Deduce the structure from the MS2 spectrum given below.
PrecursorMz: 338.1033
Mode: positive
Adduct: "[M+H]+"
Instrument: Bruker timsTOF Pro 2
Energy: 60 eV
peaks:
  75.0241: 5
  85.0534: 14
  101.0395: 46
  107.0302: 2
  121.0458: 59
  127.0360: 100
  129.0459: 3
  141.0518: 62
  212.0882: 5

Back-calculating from [M+H]+, 338.1033 - 1.0073 yields a neutral mass of 337.0960 Da.
Taking C17H17F2NO2S from the 76 candidates at 10 ppm (+3.6 ppm error, RDBE 9).
Fragments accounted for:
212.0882 C11H12F2NO+, loss of C6H6OS
141.0518 C8H7F2+, loss of C9H11NO2S
127.0360 C7H5F2+, loss of C10H13NO2S
85.0534 C4H7NO+, loss of C13H11F2OS
Solution: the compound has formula C17H17F2NO2S and SMILES c1cc(F)c(CCC(=O)NCCS(=O)c2ccccc2)cc1F.
